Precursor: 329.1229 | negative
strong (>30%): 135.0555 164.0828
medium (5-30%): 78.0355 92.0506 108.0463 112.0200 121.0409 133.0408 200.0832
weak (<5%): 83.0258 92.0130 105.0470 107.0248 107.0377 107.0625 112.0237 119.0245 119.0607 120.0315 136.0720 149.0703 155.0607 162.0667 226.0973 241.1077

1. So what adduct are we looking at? [M-H]-
2. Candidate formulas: C16H23FO4S (+0.2 ppm), C14H17F3N4O2 (-0.6 ppm), C15H21F2N2O2P (-2.1 ppm); 55 CHNOPSFCl formulas within 10 ppm
3. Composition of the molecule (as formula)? C14H17F3N4O2
4. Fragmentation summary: 164.0828 C8H10N3O-, 135.0555 C7H7N2O-, 121.0409 C6H5N2O-
5. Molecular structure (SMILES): NC(=O)C1CN(CC(=O)NCc2cccnc2)CC1C(F)(F)F
6. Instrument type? Bruker timsTOF Pro 2
7. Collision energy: 40 eV
8. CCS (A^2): 170.6
